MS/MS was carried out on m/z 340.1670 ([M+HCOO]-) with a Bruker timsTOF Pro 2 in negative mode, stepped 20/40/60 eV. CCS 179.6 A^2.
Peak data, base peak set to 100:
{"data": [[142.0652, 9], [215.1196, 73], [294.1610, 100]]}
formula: C18H21N3O
neutral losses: CH2O2 (formic acid from the adduct) to 294.1610
smiles: c1ccc2c(CC3COCCN3Cc3cc[nH]c3)c[nH]c2c1
